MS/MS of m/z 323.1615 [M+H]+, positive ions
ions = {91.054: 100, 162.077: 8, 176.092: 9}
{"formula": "C17H18N6O", "fragments": "176.092 C8H10N5+, 162.077 C7H8N5+, 91.054 C7H7+", "smiles": "N1(c2ncnc3c2cnn3C)CCN(Cc2ccccc2)C(=O)C1", "instrument": "Orbitrap ID-X", "collision_energy": "NCE 60%"}
